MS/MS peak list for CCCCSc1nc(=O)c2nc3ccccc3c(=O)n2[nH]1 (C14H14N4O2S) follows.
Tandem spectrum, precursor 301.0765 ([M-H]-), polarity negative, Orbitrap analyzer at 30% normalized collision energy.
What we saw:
Mass: 41.9980 145.0395 170.0346 213.0402 244.0043 245.0120 301.0743
Height: 4.8 11.4 40.0 100.0 6.6 14.1 26.2
ion: [CNO-] - - [C10H5N4O2-] [C10H4N4O2S-] [C10H5N4O2S-] [C14H13N4O2S-]
